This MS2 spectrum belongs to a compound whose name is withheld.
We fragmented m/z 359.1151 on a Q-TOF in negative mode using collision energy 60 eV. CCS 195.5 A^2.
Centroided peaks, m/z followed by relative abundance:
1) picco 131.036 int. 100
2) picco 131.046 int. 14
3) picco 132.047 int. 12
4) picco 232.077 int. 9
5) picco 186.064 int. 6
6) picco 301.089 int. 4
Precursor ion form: [M-H]-
Provide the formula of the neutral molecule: C20H16N4O3
Candidate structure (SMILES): c1cc(OC)cc2[nH]c(C(=O)Nc3cccc(-c4ccc(=O)[nH]n4)c3)cc12
